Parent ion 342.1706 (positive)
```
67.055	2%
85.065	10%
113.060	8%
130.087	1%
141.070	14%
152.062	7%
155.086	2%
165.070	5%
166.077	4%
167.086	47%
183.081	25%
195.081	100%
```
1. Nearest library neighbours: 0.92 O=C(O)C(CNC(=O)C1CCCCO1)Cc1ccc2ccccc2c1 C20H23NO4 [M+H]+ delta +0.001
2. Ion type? [M+H]+
3. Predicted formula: C20H23NO4
4. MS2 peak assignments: 195.081 C14H11O+, 183.081 C13H11O+, 167.086 C13H11+, 141.070 C11H9+, 85.065 C5H9O+
5. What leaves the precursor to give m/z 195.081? C6H13NO3
6. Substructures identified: carboxylic acid; amide; benzene ring
7. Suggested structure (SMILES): O=C(O)C(CNC(=O)C1CCCOC1)Cc1ccc2ccccc2c1
8. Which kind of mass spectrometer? Bruker timsTOF Pro 2
9. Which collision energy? 40 eV
10. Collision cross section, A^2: 175.6
